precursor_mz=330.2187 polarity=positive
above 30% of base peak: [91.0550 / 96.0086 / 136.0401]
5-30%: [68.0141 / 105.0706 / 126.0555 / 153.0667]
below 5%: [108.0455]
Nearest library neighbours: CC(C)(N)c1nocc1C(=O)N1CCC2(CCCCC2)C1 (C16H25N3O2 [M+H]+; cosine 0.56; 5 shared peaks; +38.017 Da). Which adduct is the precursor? [M+H]+. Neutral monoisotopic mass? 329.2103. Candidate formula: C19H27N3O2. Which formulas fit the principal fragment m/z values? 153.0667 C7H9N2O2+, 136.0401 C7H6NO2+, 105.0706 C8H9+, 96.0086 C4H2NO2+, 91.0550 C7H7+. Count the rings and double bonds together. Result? 8. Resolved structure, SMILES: o1cc(C(=O)NC(CCC)CCc2ccccc2)c(C(C)(C)N)n1. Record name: 3-(2-aminopropan-2-yl)-N-(1-phenylhexan-3-yl)-1,2-oxazole-4-carboxamide. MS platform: Bruker timsTOF Pro 2. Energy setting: 40 eV. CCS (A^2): 181.2.
